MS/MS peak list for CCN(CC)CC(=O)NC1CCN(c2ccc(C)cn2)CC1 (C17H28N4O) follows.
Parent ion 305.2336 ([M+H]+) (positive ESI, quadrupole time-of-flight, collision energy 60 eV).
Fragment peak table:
86.097: 1000 | 92.050: 186 | 121.076: 252 | 147.092: 81
